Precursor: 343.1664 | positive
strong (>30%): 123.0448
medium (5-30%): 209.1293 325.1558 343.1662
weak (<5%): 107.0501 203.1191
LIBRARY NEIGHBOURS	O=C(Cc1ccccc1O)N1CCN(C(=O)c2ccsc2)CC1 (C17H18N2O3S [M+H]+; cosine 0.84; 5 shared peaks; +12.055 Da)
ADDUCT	[M+H]+
NEUTRAL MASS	342.1580
FORMULA	C19H22N2O4
FRAGMENTS	325.1558 C19H21N2O3+, 209.1293 C11H17N2O2+, 203.1191 C12H15N2O+, 123.0448 C7H7O2+, 107.0501 C7H7O+
SMILES	N1(C(=O)Cc2ccccc2O)CCN(C(=O)c2cc(C)oc2C)CC1
INSTRUMENT	Bruker timsTOF Pro 2
COLLISION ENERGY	20 eV
CCS	185.2
